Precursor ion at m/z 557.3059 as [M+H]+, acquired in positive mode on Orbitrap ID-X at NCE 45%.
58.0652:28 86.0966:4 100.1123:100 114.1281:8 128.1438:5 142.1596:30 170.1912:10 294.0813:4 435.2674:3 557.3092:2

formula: C31H44N2O5S
fragments: 294.0813 C14H16NO4S+, 170.1912 C11H24N+, 142.1596 C9H20N+, 128.1438 C8H18N+, 114.1281 C7H16N+, 100.1123 C6H14N+, 86.0966 C5H12N+
class: Carbonyl compounds
groups: ketone; tertiary amine; aniline nitrogen; sulfonamide; benzene ring; furan
name: Dronedarone
smiles: c1(CCCC)oc2ccc(NS(C)(=O)=O)cc2c1C(=O)c1ccc(OCCCN(CCCC)CCCC)cc1
